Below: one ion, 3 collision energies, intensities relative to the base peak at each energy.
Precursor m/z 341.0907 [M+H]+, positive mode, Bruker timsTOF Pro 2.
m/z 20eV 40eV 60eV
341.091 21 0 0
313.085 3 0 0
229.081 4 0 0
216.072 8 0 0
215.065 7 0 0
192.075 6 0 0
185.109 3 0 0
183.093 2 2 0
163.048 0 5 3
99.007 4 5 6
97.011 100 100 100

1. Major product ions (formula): 97.011 C5H5S+
2. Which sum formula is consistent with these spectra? C14H17FN4OS2
3. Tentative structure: CN(CC1CC(F)CN1Cc1cccs1)C(=O)c1cnns1
